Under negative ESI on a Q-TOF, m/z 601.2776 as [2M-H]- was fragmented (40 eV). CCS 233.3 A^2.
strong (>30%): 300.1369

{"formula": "C16H19N3O3", "fragments": "300.1369 C16H18N3O3-", "smiles": "Cc1cnn(CC(=O)Nc2ccc(CC(C)C(=O)O)cc2)c1", "name": "2-methyl-3-{4-[2-(4-methyl-1H-pyrazol-1-yl)acetamido]phenyl}propanoic acid"}
